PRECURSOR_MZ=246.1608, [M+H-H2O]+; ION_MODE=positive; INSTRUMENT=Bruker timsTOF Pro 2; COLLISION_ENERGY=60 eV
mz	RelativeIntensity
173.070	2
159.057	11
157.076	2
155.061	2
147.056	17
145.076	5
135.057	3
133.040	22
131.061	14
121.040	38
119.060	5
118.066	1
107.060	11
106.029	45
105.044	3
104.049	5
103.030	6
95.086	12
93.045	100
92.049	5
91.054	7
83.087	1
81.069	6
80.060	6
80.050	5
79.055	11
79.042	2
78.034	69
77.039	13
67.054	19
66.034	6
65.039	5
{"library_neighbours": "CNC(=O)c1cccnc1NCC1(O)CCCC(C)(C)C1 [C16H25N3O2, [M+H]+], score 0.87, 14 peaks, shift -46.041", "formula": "C14H21N3O2", "fragments": "106.029 C6H4NO+; 93.045 C5H5N2+; 78.034 C5H4N+", "smiles": "CNC(=O)c1cccnc1NCC1(O)CCCCC1", "name": "2-{[(1-hydroxycyclohexyl)methyl]amino}-N-methylpyridine-3-carboxamide"}
